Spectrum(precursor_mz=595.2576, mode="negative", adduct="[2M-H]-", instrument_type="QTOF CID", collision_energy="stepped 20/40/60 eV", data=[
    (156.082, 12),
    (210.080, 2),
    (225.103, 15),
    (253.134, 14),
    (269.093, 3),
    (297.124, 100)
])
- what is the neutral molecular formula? C17H18N2O3
- Tentative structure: Cc1ccc2cc(C(=O)NC3(C(=O)O)CCC3)c(C)nc2c1
